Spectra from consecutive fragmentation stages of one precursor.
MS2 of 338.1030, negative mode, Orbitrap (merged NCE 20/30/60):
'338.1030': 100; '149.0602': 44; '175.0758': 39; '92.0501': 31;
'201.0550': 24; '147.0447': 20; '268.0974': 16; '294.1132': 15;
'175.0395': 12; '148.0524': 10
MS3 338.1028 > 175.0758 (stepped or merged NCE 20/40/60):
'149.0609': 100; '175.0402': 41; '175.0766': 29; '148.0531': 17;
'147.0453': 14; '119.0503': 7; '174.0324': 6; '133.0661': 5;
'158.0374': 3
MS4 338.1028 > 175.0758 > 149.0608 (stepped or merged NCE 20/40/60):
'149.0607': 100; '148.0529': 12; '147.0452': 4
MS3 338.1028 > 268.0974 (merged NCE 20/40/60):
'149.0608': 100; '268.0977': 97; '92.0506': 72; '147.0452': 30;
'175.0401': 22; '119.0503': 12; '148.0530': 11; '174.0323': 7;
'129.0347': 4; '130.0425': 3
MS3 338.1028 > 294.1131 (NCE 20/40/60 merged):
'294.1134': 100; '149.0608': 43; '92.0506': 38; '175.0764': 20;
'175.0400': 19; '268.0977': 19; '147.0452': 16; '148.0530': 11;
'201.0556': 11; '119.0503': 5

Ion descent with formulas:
C19H16NO5- -(C8H5NO3)-> C11H11O2- -(C2H2)-> C9H9O2-
C19H16NO5- -(C3H2O2)-> C16H14NO3-
C19H16NO5- -(CO2)-> C18H16NO3-
Adduct	[M-H]-
Formula	C19H17NO5
Smiles	O=C(O)c1ccc(NC(=O)C2CC2c2ccc3c(c2)OCCO3)cc1
